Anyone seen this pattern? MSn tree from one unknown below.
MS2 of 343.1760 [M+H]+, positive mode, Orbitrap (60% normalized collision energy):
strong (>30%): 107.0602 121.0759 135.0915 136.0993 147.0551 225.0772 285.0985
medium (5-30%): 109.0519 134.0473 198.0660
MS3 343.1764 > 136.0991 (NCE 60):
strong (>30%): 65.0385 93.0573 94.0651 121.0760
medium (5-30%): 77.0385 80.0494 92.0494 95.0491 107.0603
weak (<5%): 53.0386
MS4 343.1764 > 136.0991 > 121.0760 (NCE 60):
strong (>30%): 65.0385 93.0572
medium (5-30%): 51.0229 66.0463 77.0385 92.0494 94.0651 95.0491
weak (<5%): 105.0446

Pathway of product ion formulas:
C18H23N4O3+ -(C10H11N2O3)-> C8H12N2+ -(CH3)-> C7H9N2+
1. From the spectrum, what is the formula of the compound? C18H22N4O3
2. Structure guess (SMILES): CCN(c1ccc(NC(=O)c2cnc(C(=O)OC)cn2)cc1)C(C)C
